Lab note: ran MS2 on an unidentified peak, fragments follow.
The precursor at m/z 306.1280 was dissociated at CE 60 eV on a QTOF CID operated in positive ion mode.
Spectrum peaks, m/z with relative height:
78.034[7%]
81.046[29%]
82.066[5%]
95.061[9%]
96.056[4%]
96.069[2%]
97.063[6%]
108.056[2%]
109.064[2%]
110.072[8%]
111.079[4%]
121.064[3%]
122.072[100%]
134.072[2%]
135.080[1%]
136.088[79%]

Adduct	[M+H]+
Formula	C15H19N3O2S
Groups	benzene ring
Smiles	Cc1ccc(S(=O)(=O)Cc2nnc(C3CC3)n2C)cc1C
